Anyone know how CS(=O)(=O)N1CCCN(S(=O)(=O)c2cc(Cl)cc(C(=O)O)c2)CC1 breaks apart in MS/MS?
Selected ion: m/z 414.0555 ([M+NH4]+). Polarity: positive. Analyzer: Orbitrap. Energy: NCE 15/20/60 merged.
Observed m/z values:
# Abundant (30-100%)
130.0282 213.1020
# Less abundant (5-30%)
138.9939 154.9895 397.0282
